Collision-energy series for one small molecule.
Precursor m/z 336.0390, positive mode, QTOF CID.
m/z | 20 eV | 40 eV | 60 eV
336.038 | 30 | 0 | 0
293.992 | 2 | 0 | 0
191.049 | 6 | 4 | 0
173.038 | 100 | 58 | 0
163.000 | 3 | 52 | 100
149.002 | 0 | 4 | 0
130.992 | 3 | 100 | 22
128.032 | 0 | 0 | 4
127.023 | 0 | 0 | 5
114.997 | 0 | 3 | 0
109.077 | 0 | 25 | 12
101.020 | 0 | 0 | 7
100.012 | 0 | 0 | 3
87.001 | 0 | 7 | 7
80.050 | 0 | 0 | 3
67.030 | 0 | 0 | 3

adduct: [M+H]+
formula: C12H12ClF2N3O2S
smiles: CC(C)n1cnc(S(=O)(=O)Nc2cc(F)c(F)cc2Cl)c1
